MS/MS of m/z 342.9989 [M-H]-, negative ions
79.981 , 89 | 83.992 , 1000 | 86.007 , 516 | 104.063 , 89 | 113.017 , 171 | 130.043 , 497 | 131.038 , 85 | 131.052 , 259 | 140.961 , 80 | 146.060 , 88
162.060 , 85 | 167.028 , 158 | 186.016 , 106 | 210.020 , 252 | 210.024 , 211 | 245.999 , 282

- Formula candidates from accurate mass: C10H14ClO9P (-0.6 ppm), C13H13ClN2O3S2 (+1.6 ppm), C10H6ClFN6O5 (-3.0 ppm), C8H15Cl2FO9 (-4.5 ppm), C13H5ClF4N4O (-7.6 ppm); 144 CHNOPSFCl formulas within 10 ppm
- Provide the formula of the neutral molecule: C13H13ClN2O3S2
- Structural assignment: CC1Cc2cc(S(=O)(=O)NCc3cscn3)cc(Cl)c2O1
- MS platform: Bruker timsTOF Pro 2
- Energy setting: 60 eV
- CCS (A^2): 179.2
